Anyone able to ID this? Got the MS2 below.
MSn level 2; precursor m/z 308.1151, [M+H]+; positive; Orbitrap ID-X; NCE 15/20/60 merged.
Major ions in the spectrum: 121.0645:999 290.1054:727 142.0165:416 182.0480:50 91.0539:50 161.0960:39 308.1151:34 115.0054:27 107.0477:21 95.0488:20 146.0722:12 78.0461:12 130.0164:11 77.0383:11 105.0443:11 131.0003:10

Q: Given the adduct [M+H]+, what is the neutral mass? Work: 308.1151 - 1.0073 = 307.1078 Da.
Candidates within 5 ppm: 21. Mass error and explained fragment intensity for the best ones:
C13H14FN5O3 -0.8 ppm, 100%
C14H18N3O3P -2.5 ppm, 100%
C15H18ClN3O2 -3.0 ppm, 100%
While C15H18ClN3O2 and C13H14FN5O3 explain an equal share of the peaks, the assignment goes to C15H18ClN3O2 (-3.0 ppm, RDBE 8).
Interpreting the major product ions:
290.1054 C15H17ClN3O+, loss of water (H2O)
182.0480 C8H9ClN3+, loss of C7H10O2
142.0165 C5H5ClN3+, loss of C10H14O2
121.0645 C8H9O+, loss of C7H10ClN3O; methoxybenzyl
91.0539 C7H7+, loss of C8H12ClN3O2; benzyl/tropylium
Annotated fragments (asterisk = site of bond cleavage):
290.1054 *C(C)(CNc1ncc(Cl)cn1)Cc1ccc(OC)cc1
182.0480 *CC(*)(C)CNc1ncc(Cl)cn1
142.0165 *CNc1ncc(Cl)cn1
121.0645 *Cc1ccc(OC)cc1
The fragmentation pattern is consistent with c1(NCC(C)(O)Cc2ccc(OC)cc2)ncc(Cl)cn1, formula C15H18ClN3O2.
